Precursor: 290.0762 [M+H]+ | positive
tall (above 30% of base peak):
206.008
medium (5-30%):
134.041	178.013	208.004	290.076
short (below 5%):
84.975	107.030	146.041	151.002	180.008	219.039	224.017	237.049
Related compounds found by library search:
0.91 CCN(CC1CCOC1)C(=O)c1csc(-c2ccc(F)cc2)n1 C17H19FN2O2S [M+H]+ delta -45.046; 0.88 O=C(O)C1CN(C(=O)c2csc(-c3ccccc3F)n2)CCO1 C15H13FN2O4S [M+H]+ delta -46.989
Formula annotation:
C14H12FN3OS
Can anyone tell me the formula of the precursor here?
C14H13FN3OS+
Major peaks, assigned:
206.008 C10H5FNOS+; 178.013 C9H5FNS+
What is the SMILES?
CN(CCC#N)C(=O)c1csc(-c2ccccc2F)n1
Instrument:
Bruker timsTOF Pro 2
Collision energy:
stepped 20/40/60 eV
CCS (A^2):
160.3
